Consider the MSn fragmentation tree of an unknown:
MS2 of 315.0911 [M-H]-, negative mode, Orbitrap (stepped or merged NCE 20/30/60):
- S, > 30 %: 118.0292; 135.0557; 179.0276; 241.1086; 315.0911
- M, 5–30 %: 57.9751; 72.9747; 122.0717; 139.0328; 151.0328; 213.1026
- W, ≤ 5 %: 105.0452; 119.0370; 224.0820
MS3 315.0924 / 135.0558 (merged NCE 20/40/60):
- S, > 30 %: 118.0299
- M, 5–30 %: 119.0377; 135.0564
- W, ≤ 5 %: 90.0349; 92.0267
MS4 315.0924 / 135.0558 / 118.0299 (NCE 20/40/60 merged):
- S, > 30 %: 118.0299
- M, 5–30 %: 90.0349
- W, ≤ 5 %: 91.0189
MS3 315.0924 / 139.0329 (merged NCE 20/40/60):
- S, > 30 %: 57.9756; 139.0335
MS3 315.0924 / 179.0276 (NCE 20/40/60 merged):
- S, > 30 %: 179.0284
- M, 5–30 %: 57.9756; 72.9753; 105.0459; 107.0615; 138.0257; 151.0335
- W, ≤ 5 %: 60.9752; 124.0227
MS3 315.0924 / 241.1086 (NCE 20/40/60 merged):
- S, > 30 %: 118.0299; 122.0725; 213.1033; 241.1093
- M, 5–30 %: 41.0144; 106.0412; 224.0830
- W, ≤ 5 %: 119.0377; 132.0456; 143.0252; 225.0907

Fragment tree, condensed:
C15H15N4O2S-, minus C8H8N2OS gives C7H7N2O-, minus H3N gives C7H4NO-
C15H15N4O2S-, minus C9H8N2O2 gives C6H7N2S-
C15H15N4O2S-, minus C7H8N2O gives C8H7N2OS-
{"formula": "C15H16N4O2S", "smiles": "Cc1cc(C)nc(SCC(=O)NN=Cc2cccc(O)c2)n1"}
